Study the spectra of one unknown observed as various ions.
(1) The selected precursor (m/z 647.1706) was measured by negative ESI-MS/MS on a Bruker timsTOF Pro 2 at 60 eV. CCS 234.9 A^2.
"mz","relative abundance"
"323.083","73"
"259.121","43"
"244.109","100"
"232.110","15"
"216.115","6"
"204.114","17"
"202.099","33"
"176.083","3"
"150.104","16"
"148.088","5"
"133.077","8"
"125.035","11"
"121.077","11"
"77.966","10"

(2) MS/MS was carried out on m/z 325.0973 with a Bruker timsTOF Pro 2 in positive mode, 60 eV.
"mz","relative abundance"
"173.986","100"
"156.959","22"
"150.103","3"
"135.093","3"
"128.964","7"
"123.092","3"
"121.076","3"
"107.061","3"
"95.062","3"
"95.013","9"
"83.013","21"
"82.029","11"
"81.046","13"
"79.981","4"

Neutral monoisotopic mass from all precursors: 324.0889 from 647.1706 as [2M-H]-; 324.0900 from 325.0973 as [M+H]+.
1. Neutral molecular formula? C13H16N4O4S
2. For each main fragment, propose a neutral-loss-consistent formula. from the [M+H]+ precursor, 173.986 C5H4NO4S+; 156.959 C5HO4S+; 95.013 C5H3O2+; 82.029 C4H4NO+; 81.046 C4H5N2+
3. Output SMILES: NS(=O)(=O)c1cc(C(=O)N2CCCC(c3ccn[nH]3)C2)co1
